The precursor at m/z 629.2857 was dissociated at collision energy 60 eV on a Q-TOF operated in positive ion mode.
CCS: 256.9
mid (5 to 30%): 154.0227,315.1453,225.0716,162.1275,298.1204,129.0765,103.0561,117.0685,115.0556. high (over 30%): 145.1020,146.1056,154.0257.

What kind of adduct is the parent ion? [2M+H]+. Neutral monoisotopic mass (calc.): 314.1379. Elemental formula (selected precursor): C32H37N8O6+. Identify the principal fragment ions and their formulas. 154.0257 C5H4N3O3+; 145.1020 C11H13+; 115.0556 C9H7+; 103.0561 C8H7+. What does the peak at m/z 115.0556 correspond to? C9H7+. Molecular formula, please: C16H18N4O3. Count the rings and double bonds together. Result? 10. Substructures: amide; aniline nitrogen; benzene ring; pyrimidine. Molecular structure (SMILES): CCC1c2ccccc2CCN1C(=O)c1[nH]c(=O)[nH]c(=O)c1N.
